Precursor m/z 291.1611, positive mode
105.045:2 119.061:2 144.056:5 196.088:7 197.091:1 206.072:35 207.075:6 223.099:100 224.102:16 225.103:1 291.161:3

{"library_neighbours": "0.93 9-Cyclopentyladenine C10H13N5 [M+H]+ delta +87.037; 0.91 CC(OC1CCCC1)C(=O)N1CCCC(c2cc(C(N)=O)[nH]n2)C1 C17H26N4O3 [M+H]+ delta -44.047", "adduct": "[M+H]+", "formula": "C18H18N4", "smiles": "c1cncc(-c2nc(NC3CCCC3)c3ccccc3n2)c1", "instrument": "Bruker timsTOF Pro 2", "collision_energy": "40 eV", "ccs": "173.0"}
